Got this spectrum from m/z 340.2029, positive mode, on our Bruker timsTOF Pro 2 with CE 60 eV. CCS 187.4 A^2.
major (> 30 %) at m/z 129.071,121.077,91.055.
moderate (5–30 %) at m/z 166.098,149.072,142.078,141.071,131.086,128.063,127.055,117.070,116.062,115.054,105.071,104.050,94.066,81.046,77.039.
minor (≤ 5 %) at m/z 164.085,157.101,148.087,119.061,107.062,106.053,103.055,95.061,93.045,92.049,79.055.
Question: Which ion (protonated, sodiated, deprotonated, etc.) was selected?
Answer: [M+H]+
Question: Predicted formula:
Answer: C20H25N3O2
Question: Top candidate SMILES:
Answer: O=C(NC(CC1CCOC1)c1ccccc1)C1CCn2cncc2C1
Question: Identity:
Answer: N-[2-(oxolan-3-yl)-1-phenylethyl]-5H,6H,7H,8H-imidazo[1,5-a]pyridine-7-carboxamide
